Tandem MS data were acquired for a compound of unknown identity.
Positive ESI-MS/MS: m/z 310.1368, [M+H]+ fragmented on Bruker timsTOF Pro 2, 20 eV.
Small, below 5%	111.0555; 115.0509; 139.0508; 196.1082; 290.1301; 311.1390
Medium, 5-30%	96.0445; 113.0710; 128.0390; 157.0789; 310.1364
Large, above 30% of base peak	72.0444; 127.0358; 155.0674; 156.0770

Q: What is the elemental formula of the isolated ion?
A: C15H18F2N3O2+
Q: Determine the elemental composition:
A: C15H17F2N3O2
Q: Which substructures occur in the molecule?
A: urea; benzene ring; aryl fluoride
Q: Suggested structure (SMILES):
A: CCC(NC(=O)NCc1cc(C)no1)c1ccc(F)cc1F
